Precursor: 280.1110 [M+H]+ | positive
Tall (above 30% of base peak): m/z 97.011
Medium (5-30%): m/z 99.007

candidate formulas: C13H17N3O2S (-1.5 ppm), C11H11F2N7 (-2.4 ppm), C8H12F3N7O (-6.5 ppm), C10H15F6NO (-7.4 ppm); 26 CHNOPSFCl formulas within 10 ppm
formula: C13H17N3O2S
rdbe: 7
smiles: Cc1cc(NC(=O)C(C)N(C)Cc2cccs2)on1
name: N-(3-methyl-1,2-oxazol-5-yl)-2-{methyl[(thiophen-2-yl)methyl]amino}propanamide
instrument: Bruker timsTOF Pro 2
collision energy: 40 eV
ccs: 163.0
